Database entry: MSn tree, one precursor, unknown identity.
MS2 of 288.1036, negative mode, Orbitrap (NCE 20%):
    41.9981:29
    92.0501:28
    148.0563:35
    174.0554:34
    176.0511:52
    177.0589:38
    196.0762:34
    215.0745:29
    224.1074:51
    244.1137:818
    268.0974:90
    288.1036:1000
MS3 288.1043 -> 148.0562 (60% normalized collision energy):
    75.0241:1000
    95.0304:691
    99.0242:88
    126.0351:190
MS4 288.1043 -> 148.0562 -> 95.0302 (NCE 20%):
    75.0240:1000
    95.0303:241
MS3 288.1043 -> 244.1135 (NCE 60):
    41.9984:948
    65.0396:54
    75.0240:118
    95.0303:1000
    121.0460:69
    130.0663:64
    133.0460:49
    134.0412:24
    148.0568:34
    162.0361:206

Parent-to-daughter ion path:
C16H15FNO3- -(C7H8O3)-> C9H7FN- -(C3H3N)-> C6H4F-
C16H15FNO3- -(CO2)-> C15H15FNO-
{"adduct": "[M-H]-", "formula": "C16H16FNO3", "smiles": "O=C(O)c1ccc(F)c2c1CN(C(=O)C1CC=CC1)CC2"}
